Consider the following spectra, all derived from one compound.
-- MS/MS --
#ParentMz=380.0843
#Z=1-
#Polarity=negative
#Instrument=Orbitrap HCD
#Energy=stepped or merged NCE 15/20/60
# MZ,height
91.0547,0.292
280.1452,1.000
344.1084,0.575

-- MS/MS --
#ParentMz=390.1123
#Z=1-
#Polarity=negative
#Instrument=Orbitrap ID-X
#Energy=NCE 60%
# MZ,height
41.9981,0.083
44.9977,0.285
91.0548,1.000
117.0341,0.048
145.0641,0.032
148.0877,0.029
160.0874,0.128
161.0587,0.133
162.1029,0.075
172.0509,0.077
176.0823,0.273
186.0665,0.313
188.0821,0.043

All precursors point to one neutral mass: 345.1149 from 380.0843 as [M+Cl]-; 345.1141 from 390.1123 as [M+HCOO]-.
Deduce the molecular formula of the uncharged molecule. C17H19N3O3S
Which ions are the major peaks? from the [M+Cl]- precursor, 344.1084 C17H18N3O3S-, 280.1452 C17H18N3O-, 91.0547 C7H7-
Deduced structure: Cc1cc2c(cc1NC(=O)Cc1ccccc1)N(C)S(=O)(=O)N2C
